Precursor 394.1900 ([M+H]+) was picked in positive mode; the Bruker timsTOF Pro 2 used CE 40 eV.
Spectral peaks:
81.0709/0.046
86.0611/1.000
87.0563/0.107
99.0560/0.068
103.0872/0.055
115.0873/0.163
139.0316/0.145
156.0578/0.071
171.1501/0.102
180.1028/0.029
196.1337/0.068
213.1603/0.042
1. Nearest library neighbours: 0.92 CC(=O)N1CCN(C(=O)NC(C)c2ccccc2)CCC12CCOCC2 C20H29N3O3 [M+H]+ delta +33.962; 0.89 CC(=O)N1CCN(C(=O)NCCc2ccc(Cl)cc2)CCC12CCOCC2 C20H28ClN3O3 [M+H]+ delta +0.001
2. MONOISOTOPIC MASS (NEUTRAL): 393.1819
3. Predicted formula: C20H28ClN3O3
4. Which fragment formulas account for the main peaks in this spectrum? 196.1337 C11H18NO2+; 171.1501 C9H19N2O+; 156.0578 C8H11ClN+; 139.0316 C8H8Cl+; 115.0873 C5H11N2O+; 99.0560 C4H7N2O+; 87.0563 C3H7N2O+; 86.0611 C4H8NO+
5. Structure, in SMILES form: O=C(NCCc1cccc(Cl)c1)N1CCN(C(C)=O)C2(CCOCC2)CC1
6. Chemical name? 7-acetyl-N-[2-(3-chlorophenyl)ethyl]-3-oxa-7,10-diazaspiro[5.6]dodecane-10-carboxamide
